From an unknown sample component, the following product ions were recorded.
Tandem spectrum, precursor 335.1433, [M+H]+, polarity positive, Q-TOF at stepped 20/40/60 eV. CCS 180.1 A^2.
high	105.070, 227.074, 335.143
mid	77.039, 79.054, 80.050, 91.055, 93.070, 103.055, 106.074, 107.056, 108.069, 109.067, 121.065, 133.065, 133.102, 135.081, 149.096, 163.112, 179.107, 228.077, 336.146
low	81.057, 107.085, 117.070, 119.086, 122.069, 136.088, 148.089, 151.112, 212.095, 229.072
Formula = C17H22N2O3S
Smiles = COc1cc(C)c(C(C)C)cc1S(=O)(=O)Nc1ncccc1C
